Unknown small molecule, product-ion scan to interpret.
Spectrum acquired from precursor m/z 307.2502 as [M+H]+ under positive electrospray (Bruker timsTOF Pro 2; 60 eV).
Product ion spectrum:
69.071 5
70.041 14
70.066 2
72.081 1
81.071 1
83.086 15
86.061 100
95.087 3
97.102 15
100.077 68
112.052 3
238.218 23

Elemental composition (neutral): C17H30N4O. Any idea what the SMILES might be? CC(C)(C)C1CCC(CN2CCOCC2c2nc[nH]n2)CC1.
